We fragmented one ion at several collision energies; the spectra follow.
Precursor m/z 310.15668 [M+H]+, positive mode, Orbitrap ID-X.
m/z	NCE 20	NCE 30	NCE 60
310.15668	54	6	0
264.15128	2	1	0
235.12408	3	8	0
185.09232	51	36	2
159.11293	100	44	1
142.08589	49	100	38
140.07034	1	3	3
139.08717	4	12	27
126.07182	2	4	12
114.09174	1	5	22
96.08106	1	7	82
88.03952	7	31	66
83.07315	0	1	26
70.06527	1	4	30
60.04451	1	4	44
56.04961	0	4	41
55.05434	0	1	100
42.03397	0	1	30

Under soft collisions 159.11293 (C7H15N2O2+) leads; under hard collisions 55.05434 (C4H7+) leads.
{"fragments": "185.09232 C8H13N2O3+, 159.11293 C7H15N2O2+, 142.08589 C7H12NO2+, 126.07182 C7H9FN+, 114.09174 C6H12NO+, 96.08106 C6H10N+, 88.03952 C3H6NO2+, 83.07315 C5H9N+", "formula": "C15H20FN3O3", "smiles": "Cc1cc(F)cc(NC(=O)NC2CCN(CC(=O)O)CC2)c1"}
